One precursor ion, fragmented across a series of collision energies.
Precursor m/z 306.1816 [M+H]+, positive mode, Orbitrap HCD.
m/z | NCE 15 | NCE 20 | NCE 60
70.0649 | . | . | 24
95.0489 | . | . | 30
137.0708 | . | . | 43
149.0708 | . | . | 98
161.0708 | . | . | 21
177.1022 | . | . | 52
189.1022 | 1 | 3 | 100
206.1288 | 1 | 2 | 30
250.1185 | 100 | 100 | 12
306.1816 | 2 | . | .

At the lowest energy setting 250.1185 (C12H16N3O3+) is the base peak; at the highest, 189.1022 (C11H13N2O+) is.
Product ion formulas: 250.1185 C12H16N3O3+; 206.1288 C11H16N3O+; 189.1022 C11H13N2O+; 177.1022 C10H13N2O+; 161.0708 C9H9N2O+; 149.0708 C8H9N2O+; 137.0708 C7H9N2O+; 70.0649 C4H8N+. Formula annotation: C16H23N3O3. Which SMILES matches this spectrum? CC(C)(C)OC(=O)N1CC(Cn2nc3c(cc2=O)CCC3)C1.
